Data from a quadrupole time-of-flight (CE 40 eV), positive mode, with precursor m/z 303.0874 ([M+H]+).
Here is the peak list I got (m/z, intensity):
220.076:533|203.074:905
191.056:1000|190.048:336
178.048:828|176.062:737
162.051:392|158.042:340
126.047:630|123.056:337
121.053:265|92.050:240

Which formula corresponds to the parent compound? C12H10F4N4O
Determine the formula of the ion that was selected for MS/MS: C12H11F4N4O+
What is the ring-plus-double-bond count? 8
Please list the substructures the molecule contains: pyridine; pyrimidine; trifluoromethyl; aryl fluoride
Enter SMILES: c1(F)cnc(NCc2ccnc(OCC(F)(F)F)c2)nc1
